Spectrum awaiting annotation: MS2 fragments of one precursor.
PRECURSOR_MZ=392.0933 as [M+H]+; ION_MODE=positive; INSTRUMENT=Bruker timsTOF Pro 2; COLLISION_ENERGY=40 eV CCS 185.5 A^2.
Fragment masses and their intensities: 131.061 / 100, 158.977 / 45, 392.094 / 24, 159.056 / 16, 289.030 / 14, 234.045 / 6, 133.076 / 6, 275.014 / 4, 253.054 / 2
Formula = C19H19Cl2N3O2
Groups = amide; alcohol; benzene ring; pyridine; aryl chloride
Smiles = O=C(Cc1c[nH]c2ncccc12)N(CCCO)Cc1ccc(Cl)c(Cl)c1
